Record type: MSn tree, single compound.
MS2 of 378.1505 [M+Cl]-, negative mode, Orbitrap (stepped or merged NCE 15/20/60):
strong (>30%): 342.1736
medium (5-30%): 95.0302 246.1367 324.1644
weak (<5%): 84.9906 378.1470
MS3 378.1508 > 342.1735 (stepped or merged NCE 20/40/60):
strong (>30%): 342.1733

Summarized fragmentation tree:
C18H22ClFN5O- -(ClH)-> C18H21FN5O-
Formula: C18H22FN5O
Smiles: Cc1nc(N2CCN(C)CC2)nc(C)c1NC(=O)c1cccc(F)c1
